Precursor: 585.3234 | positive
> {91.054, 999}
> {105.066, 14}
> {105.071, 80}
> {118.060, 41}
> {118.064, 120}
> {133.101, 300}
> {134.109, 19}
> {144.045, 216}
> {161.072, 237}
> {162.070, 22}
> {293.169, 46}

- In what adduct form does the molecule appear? [2M+H]+
- Determine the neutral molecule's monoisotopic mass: 292.1576
- Molecular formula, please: C19H20N2O
- Assign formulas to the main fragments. 161.072 C9H9N2O+, 133.101 C10H13+, 91.054 C7H7+
- Are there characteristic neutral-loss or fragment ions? 91.054 = benzyl/tropylium
- 2D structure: CC(C)C(NC(=O)c1c[nH]c2ccccc12)c1ccccc1
- Instrument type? Bruker timsTOF Pro 2
- Collision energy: 60 eV
- CCS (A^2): 237.4
